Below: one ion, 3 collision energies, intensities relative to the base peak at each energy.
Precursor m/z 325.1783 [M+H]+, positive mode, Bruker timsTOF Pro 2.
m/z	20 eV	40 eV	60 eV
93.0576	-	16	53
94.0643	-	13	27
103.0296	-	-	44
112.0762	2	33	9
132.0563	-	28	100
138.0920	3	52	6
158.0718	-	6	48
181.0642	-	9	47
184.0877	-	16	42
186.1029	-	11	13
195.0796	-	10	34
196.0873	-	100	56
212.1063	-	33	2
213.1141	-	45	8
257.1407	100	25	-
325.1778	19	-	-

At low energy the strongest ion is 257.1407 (C14H17N4O+), but at high energy 132.0563 (C7H6N3+) outgrows it.
FRAGMENTS	257.1407 C14H17N4O+; 213.1141 C12H13N4+; 196.0873 C12H10N3+; 186.1029 C11H12N3+; 184.0877 C11H10N3+; 158.0718 C9H8N3+; 138.0920 C8H12NO+; 132.0563 C7H6N3+
FORMULA	C17H20N6O
SMILES	N#Cc1ccc(N2CCC(C(=O)NCCn3ccnc3)CC2)nc1
